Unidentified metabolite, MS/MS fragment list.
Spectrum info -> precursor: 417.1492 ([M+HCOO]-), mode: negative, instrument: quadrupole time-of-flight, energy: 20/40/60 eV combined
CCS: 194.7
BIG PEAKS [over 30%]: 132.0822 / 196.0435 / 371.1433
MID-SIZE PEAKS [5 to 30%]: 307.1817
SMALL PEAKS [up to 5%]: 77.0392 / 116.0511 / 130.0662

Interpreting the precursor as [M+HCOO]- gives M = 417.1492 - 44.9982, i.e. 372.1510 Da.
Formula: C20H24N2O3S, +0.6 ppm, RDBE 10 (one of 94 candidates at 10 ppm).
Given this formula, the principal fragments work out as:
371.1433 C20H23N2O3S-, loss of formic acid from the adduct (CH2O2)
307.1817 C20H23N2O-, loss of CH2O4S
196.0435 C9H10NO2S-, loss of C12H15NO3
132.0822 C9H10N-, loss of C12H15NO5S
130.0662 C9H8N-, loss of C12H17NO5S
Substructures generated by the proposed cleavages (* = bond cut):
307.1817 *CCN(Cc1ccccc1*)C(=O)NC(C)c1cccc(C)c1C
196.0435 *N1CCS(=O)(=O)c2ccccc2C1
The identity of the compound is Cc1cccc(C(C)NC(=O)N2CCS(=O)(=O)c3ccccc3C2)c1C, formula C20H24N2O3S.
